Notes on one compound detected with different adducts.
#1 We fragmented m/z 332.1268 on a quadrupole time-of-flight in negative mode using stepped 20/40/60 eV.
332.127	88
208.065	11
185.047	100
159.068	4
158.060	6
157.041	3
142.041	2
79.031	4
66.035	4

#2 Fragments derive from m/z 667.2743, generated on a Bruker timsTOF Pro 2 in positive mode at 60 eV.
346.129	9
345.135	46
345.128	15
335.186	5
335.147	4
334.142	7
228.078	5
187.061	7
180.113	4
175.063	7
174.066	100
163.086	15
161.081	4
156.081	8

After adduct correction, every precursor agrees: 333.1341 from 332.1268 as [M-H]-, 333.1335 from 667.2743 as [2M+H]+.
Formula: C17H15N7O
Fragments: from the [M-H]- precursor, 185.047 C9H5N4O-; 159.068 C8H7N4-; 79.031 C4H3N2-; 66.035 C4H4N-
Smiles: Cn1ncc(C(=O)Nc2ccc(-c3nnc[nH]3)cc2)c1-n1cccc1
Name: 1-methyl-5-(1H-pyrrol-1-yl)-N-[4-(4H-1,2,4-triazol-3-yl)phenyl]-1H-pyrazole-4-carboxamide
